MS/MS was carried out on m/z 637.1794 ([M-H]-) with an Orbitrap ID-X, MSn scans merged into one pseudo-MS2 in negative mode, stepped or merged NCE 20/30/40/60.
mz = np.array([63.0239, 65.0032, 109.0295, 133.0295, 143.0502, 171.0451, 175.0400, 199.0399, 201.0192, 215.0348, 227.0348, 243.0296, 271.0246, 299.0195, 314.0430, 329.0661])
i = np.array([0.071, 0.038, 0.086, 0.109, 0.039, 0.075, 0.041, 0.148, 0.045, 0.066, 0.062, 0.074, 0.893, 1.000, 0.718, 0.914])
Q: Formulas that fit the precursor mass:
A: C22H35ClN8O10S (-2.9 ppm), C29H34O16 (+3.1 ppm), C23H35FN6O10S2 (+4.2 ppm); 528 CHNOPSFCl formulas within 5 ppm
Q: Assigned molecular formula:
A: C29H34O16
Q: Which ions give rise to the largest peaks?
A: 329.0661 C17H13O7-; 314.0430 C16H10O7-; 299.0195 C15H7O7-; 271.0246 C14H7O6-; 109.0295 C6H5O2-
Q: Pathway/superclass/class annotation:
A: Shikimates and Phenylpropanoids > Flavonoids > Flavonols
Q: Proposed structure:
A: COc1cc(O)c2c(=O)c(OC3OC(COC4OC(C)C(O)C(O)C4O)C(O)C(O)C3O)c(-c3ccc(OC)c(O)c3)oc2c1
Q: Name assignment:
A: Ombuoside
Q: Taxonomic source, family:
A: Cucurbitaceae
